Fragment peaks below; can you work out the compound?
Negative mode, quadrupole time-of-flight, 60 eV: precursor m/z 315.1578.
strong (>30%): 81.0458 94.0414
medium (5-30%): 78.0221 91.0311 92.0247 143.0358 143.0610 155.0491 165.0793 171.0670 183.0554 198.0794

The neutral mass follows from [M-H]- as 315.1578 + 1.0073 = 316.1651 Da.
The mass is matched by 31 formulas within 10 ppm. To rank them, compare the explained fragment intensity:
C15H20N6O2 +1.0 ppm, 100%
C12H21FN6O3 -2.7 ppm, 79%
C13H25N4O3P -4.3 ppm, 79%
Fragment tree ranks C15H20N6O2 first (+1.0 ppm, RDBE 9).
Explained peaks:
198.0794 C10H8N5-, loss of C5H11NO2
171.0670 C9H7N4-, loss of C6H12N2O2
165.0793 C7H9N4O-, loss of C8H10N2O
94.0414 C4H4N3-, loss of C11H15N3O2
81.0458 C4H5N2-, loss of C11H14N4O2
Substructure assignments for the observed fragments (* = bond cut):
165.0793 *Nc1ccc(C(=O)NCC)nn1
94.0414 *Nc1ccc(*)nn1
81.0458 *c1ccnn1C
We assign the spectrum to N-ethyl-6-{[(2S,3S)-2-(1-methyl-1H-pyrazol-5-yl)oxolan-3-yl]amino}pyridazine-3-carboxamide, formula C15H20N6O2, SMILES n1nc(C(=O)NCC)ccc1NC1CCOC1c1ccnn1C.
